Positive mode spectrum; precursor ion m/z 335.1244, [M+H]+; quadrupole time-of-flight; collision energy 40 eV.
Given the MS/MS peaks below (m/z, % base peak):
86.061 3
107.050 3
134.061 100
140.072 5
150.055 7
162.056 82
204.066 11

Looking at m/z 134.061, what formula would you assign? C8H8NO+
Which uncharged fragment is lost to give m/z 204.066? C5H9NO3
Which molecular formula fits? C16H18N2O6
Propose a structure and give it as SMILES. O=C(O)C1COCCN1C(=O)CCN1C(=O)COc2ccccc21
Name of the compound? 4-[3-(3-oxo-3,4-dihydro-2H-1,4-benzoxazin-4-yl)propanoyl]morpholine-3-carboxylic acid
